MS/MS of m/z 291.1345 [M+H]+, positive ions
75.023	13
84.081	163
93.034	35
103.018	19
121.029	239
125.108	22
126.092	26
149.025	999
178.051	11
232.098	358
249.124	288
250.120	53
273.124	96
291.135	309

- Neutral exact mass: 290.1267
- State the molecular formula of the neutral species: C15H18N2O4
- Which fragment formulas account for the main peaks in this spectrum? 273.124 C15H17N2O3+, 249.124 C13H17N2O3+, 232.098 C13H14NO3+, 149.025 C8H5O3+, 121.029 C7H5O2+, 93.034 C6H5O+, 84.081 C5H10N+
- Which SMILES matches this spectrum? CC(=O)NC1CCCN(C(=O)c2ccc(C(=O)O)cc2)C1
- Name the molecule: 4-(3-acetamidopiperidine-1-carbonyl)benzoic acid
- MS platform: Bruker timsTOF Pro 2
- Energy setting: stepped 20/40/60 eV
- CCS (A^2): 168.1
